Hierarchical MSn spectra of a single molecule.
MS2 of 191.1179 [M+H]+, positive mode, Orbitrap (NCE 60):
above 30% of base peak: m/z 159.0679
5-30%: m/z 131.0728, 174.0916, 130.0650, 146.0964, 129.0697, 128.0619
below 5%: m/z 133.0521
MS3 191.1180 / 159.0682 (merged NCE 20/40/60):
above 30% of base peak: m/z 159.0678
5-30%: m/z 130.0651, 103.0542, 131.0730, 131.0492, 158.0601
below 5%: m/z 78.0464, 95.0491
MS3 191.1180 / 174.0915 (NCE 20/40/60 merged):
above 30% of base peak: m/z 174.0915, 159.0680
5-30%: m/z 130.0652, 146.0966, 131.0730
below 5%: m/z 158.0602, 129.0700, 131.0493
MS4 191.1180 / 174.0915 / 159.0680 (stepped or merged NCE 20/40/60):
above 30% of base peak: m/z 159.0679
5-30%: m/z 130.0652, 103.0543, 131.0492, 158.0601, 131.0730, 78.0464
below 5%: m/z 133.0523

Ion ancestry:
C11H15N2O+, minus CH6N gives C10H9NO+
C11H15N2O+, minus H3N gives C11H12NO+, minus CH3 gives C10H9NO+
Question: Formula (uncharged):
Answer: C11H14N2O
Question: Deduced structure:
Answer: Cc1[nH]c2ccc(O)cc2c1CCN
Question: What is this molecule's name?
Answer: 2-Methyl-5-hydroxytryptamine
